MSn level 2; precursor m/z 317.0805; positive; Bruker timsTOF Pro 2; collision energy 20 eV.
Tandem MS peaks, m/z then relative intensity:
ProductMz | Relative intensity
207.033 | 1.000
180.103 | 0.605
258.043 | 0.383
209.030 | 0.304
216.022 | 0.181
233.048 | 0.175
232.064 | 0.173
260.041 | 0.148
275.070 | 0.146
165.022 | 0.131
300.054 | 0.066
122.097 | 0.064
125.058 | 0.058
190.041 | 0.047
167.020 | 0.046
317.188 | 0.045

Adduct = [M+H]+
Formula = C15H13ClN4O2
Smiles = Cc1nc(C(NC(=O)c2ccc[nH]2)c2ccc(Cl)cc2)no1
